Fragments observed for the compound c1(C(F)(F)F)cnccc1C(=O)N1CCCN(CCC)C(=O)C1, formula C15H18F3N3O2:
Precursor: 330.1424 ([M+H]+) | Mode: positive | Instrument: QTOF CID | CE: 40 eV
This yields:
310.1353 / 3
282.1412 / 4
245.0894 / 15
231.0738 / 8
217.0586 / 6
211.0680 / 3
203.0437 / 3
183.0368 / 14
174.0167 / 100
165.0457 / 3
155.1191 / 3
148.0373 / 8
146.0217 / 21
112.1127 / 2
100.1124 / 8
98.0967 / 30
86.0968 / 16
72.0811 / 6
70.0654 / 3
CCS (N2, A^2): 166.9
